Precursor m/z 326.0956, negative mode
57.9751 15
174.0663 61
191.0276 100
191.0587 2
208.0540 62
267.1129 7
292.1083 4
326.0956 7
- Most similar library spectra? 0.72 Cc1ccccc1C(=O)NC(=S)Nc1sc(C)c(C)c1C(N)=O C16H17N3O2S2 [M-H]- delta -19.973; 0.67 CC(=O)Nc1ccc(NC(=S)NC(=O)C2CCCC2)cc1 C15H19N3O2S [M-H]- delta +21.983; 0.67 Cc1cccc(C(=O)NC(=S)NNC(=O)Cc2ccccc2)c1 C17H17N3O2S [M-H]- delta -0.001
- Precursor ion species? [M-H]-
- Give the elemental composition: C17H17N3O2S
- Functional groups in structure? amide; aniline nitrogen; benzene ring
- Annotation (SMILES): CC(=O)Nc1cccc(NC(=S)NC(=O)Cc2ccccc2)c1
- What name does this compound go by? N-[3-({[(phenylacetyl)amino]carbothioyl}amino)phenyl]acetamide
- Which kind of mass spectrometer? Orbitrap ID-X
- Which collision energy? 15% (normalized)
